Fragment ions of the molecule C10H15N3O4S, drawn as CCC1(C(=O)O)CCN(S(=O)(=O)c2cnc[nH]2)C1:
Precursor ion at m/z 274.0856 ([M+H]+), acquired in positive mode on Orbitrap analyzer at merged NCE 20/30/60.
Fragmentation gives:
68.049	15 [C4H6N+]
82.065	93 [C5H8N+]
96.081	93 [C6H10N+]
97.088	100 [C6H11N+]
98.096	26 [C6H12N+]
114.996	12 [C3H3N2OS+]
133.007	10 [C3H5N2O2S+]
149.001	23
228.080	73 [C9H14N3O2S+]
256.075	32 [C10H14N3O3S+]
274.086	21 [C10H16N3O4S+]
